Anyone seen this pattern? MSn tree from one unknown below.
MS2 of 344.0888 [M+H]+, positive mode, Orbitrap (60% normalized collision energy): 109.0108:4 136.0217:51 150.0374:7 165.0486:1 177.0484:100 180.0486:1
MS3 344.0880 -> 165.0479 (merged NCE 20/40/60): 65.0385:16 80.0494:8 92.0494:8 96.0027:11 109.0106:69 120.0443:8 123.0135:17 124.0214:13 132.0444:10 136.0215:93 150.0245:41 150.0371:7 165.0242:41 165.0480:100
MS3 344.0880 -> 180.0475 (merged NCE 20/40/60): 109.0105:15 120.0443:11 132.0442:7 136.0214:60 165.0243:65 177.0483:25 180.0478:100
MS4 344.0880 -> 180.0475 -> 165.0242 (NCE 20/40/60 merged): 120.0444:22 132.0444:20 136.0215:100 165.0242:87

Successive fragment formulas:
C17H18N3OS2+ -(C9H9NOS)-> C8H9N2S+
C17H18N3OS2+ -(C8H8N2S)-> C9H10NOS+ -(CH3)-> C8H7NOS+
{"formula": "C17H17N3OS2", "smiles": "CSc1ccccc1NC(=O)CN(C)c1nc2ccccc2s1"}
